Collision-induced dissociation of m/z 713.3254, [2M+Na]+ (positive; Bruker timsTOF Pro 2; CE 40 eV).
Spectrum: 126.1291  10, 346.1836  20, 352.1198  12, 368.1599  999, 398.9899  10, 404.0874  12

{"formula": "C18H23N3O4", "rdbe": "9", "groups": "amide; urea; benzene ring; piperidine", "smiles": "O=C(N)C1CCN(C(=O)NCC2(c3ccc4c(c3)OCO4)CC2)CC1", "name": "N1-{[1-(1,3-dioxaindan-5-yl)cyclopropyl]methyl}piperidine-1,4-dicarboxamide"}
